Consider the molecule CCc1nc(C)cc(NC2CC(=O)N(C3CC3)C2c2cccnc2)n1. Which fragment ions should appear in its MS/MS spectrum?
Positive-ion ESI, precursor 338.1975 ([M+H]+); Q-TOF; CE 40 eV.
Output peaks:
DOMINANT: 173.1077 [C11H13N2+], 138.1031 [C7H12N3+], 118.0656 [C8H8N+] | INTERMEDIATE: 253.1457 [C15H17N4+], 239.1294 [C14H15N4+], 201.1028 [C12H13N2O+], 164.0826 [C8H10N3O+], 145.0761 [C9H9N2+]
Ion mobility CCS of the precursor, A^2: 188.2
